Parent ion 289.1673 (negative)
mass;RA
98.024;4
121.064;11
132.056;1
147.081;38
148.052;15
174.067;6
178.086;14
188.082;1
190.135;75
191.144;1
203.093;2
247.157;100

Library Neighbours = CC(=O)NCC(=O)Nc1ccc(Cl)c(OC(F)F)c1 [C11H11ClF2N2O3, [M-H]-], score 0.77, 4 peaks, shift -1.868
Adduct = [M-H]-
Formula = C15H22N4O2
Precursor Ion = C15H21N4O2-
Fragments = 247.157 C13H19N4O-; 190.135 C11H16N3-; 174.067 C9H8N3O-; 148.052 C7H6N3O-; 98.024 C4H4NO2-
Rdbe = 7
Groups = amide, pyridine, piperidine
Smiles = CC(=O)NCC(=O)Nc1cnc(N2CCCCC2)c(C)c1
Instrument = Bruker timsTOF Pro 2
Collision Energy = 40 eV
Ccs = 180.8
